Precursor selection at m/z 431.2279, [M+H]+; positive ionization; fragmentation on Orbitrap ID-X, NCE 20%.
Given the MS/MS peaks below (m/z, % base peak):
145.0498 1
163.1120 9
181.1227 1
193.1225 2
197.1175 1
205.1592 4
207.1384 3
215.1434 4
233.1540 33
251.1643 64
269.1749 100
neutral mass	430.2203
precursor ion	C21H35O9+
fragments	269.1749 C15H25O4+; 251.1643 C15H23O3+; 233.1540 C15H21O2+; 215.1434 C15H19O+; 205.1592 C14H21O+; 163.1120 C11H15O+
neutral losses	C6H10O5 (an anhydrohexose) to 269.1749, C6H12O6 (a hexose) to 251.1643
formula	C21H34O9
rdbe	5
smiles	CC1=C2CC(O)(C(C)(C)O)C(OC3OC(CO)C(O)C(O)C3O)CC(C)C2CC1=O
